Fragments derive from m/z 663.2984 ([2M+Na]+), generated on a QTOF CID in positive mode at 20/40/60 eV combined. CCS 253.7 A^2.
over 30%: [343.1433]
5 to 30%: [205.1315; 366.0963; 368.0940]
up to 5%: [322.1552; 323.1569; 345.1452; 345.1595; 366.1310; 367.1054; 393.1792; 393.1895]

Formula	C17H21FN2O3
Precursor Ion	C34H42F2N4NaO6+
Groups	amide; phenol; benzene ring; aryl fluoride
Smiles	O=C(NC1CCCC(C(=O)NC2CC2)C1)c1cc(F)ccc1O
